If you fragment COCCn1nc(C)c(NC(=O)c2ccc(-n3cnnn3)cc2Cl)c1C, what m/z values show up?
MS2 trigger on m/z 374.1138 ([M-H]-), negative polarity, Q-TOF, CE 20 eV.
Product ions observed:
179.013/100|374.115/65|346.108/48|115.030/30|151.007/24|310.131/10|295.108/7|283.120/5
